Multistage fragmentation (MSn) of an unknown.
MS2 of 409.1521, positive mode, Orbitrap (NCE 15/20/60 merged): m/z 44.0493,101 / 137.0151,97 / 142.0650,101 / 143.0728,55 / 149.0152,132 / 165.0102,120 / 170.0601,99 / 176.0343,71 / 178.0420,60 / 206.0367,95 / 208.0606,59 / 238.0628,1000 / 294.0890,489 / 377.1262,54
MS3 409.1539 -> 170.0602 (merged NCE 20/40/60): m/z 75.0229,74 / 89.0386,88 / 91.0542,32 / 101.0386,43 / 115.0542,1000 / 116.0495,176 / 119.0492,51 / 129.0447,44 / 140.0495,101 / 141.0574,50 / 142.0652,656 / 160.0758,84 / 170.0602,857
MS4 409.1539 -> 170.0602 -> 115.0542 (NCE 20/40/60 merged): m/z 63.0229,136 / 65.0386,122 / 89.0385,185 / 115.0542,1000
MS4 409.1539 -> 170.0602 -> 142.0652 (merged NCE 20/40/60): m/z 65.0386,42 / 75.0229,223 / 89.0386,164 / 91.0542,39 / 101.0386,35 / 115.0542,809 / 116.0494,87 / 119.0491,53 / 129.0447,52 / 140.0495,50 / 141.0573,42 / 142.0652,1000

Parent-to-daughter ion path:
C20H26ClN2O5+ -(C9H18ClNO4)-> C11H8NO+ -(C2HNO)-> C9H7+
C20H26ClN2O5+ -(C9H18ClNO4)-> C11H8NO+ -(CO)-> C10H8N+
The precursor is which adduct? [M+H]+
What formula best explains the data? C20H25ClN2O5
Based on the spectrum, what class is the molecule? Organoheterocyclic compounds > Pyridines and derivatives > Hydropyridines
Resolved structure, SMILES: CCOC(=O)C1=C(COCCN)NC(C)=C(C(=O)OC)C1c1ccccc1Cl
State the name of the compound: Levamlodipine
